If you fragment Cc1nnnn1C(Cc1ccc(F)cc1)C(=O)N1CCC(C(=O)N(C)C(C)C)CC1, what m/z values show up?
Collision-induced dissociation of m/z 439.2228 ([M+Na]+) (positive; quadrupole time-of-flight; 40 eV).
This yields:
strong (>30%): 164.1053 [C8H15NNaO+] 206.1395 [C10H16N5+]
weak (<5%): 94.0629 [C4H9NNa+] 135.0657 151.0969 205.1297 [C10H18N2NaO+] 211.1445 [C11H19N2O2+] 396.2086 411.2114 411.2250 [C20H29FN6NaO+]
